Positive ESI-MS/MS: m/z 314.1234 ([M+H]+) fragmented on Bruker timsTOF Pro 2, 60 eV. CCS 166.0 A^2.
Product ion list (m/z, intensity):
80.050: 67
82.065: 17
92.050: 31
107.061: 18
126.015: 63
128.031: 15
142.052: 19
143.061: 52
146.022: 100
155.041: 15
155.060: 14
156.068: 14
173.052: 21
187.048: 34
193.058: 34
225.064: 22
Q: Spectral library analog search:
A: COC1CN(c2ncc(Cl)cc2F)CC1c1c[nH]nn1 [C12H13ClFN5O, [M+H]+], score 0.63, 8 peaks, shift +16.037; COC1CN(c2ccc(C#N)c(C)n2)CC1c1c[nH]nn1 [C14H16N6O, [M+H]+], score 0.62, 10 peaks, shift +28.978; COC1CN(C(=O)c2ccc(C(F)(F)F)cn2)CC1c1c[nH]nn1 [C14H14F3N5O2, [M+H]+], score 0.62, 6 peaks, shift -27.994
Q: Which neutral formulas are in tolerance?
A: C8H20FN7OS2 (+2.1 ppm), C13H14F3N5O (+3.4 ppm), C15H15N5O3 (-4.4 ppm), C13H22F3NS2 (+4.9 ppm), C9H21Cl2N7O (-7.5 ppm); 37 CHNOPSFCl formulas within 10 ppm
Q: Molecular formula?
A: C13H14F3N5O
Q: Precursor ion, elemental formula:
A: C13H15F3N5O+
Q: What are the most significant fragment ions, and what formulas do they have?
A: 187.048 C8H6F3N2+; 146.022 C6H3F3N+; 143.061 C9H7N2+; 126.015 C6H2F2N+; 80.050 C5H6N+
Q: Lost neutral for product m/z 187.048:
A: C5H9N3O
Q: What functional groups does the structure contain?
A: methoxy; pyridine; pyrrolidine; trifluoromethyl
Q: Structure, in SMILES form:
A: COC1CN(c2cccc(C(F)(F)F)n2)CC1c1c[nH]nn1
